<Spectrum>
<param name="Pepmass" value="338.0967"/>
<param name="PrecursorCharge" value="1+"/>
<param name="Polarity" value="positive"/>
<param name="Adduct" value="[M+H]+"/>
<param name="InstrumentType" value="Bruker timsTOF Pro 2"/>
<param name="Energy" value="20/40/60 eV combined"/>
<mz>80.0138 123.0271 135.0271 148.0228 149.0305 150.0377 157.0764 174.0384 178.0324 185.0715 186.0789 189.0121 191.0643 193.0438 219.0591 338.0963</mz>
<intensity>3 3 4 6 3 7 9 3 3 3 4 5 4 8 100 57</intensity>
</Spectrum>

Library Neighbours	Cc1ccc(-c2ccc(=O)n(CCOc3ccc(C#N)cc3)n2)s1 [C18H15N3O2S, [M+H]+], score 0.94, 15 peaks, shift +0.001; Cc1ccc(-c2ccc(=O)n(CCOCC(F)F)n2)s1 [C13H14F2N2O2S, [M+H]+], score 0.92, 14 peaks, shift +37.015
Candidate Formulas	C9H17FN7O2PS (+2.4 ppm), C18H15N3O2S (+2.7 ppm), C20H13F2NO2 (-6.0 ppm), C11H15F3N5O2P (-6.3 ppm), C11H20N3O5PS (+9.8 ppm); 86 CHNOPSFCl formulas within 10 ppm
Formula	C18H15N3O2S
Fragments	219.0591 C11H11N2OS+, 193.0438 C9H9N2OS+, 191.0643 C10H11N2S+, 189.0121 C9H5N2OS+, 186.0789 C11H10N2O+
Smiles	Cc1ccc(-c2ccc(=O)n(CCOc3cccc(C#N)c3)n2)s1
